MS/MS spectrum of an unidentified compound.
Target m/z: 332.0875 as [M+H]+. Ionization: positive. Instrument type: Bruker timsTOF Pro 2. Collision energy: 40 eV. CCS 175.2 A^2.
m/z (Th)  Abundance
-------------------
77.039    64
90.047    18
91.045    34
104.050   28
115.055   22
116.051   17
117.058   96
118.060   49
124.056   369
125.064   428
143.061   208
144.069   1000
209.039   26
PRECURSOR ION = C16H15FN3O2S+
FRAGMENTS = 144.069 C9H8N2+, 143.061 C9H7N2+, 124.056 C7H7FN+, 77.039 C6H5+
DIAGNOSTIC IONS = 77.039 = phenyl
FORMULA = C16H14FN3O2S
SMILES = CN(c1ccccc1F)S(=O)(=O)c1cnn(-c2ccccc2)c1
